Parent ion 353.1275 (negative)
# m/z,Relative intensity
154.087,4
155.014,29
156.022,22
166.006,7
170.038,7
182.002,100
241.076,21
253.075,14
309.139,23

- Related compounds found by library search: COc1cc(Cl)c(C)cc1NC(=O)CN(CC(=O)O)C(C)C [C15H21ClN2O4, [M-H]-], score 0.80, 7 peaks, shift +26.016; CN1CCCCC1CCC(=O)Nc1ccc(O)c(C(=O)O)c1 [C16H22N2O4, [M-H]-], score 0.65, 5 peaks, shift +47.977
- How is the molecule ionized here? [M-H]-
- neutral_monoisotopic_mass: 354.1346
- What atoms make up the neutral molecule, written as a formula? C17H23ClN2O4
- What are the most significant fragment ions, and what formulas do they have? 309.139 C16H22ClN2O2-; 182.002 C8H5ClNO2-; 156.022 C7H7ClNO-
- 2D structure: COc1cc(Cl)c(C)cc1NC(=O)C(C)N1CCC(C)(C(=O)O)C1
- Which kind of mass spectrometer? Bruker timsTOF Pro 2
- CE: 40 eV
- CCS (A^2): 185.3
